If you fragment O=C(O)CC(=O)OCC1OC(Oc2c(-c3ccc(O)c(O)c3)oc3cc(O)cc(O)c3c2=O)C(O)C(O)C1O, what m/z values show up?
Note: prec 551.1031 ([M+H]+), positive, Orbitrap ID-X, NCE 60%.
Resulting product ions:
big peaks (over 30%) | 303.050
mid-size peaks (5 to 30%) | 53.039; 69.033; 81.033; 85.028; 87.008; 97.028; 109.028; 127.039; 137.023; 153.018; 165.019; 229.050; 257.045
small peaks (up to 5%) | 55.018; 285.040
